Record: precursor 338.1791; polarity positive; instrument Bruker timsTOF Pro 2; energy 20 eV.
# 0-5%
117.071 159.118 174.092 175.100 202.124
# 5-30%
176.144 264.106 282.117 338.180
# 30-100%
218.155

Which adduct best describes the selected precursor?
[M+H]+
How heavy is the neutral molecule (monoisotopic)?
337.1712
Major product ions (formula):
282.117 C14H20NO3S+; 218.155 C14H20NO+; 176.144 C12H18N+
Parent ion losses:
C4H8 (butene) to 282.117
Suggest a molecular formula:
C18H27NO3S
What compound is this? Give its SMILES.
CCCC1c2ccccc2CCN1C(=O)CS(=O)(=O)C(C)(C)C
